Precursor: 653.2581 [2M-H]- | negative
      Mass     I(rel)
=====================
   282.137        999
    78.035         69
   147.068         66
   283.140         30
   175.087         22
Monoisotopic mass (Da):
327.1331
Molecular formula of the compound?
C16H17N5O3
Main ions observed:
282.137 C15H16N5O-, 147.068 C7H7N4-, 78.035 C5H4N-
Candidate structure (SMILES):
C1(NC(=O)c2ccc(C(=O)O)nc2)CCN(c2ncccn2)CC1
MS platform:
Bruker timsTOF Pro 2
Which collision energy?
60 eV
CCS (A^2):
267.9
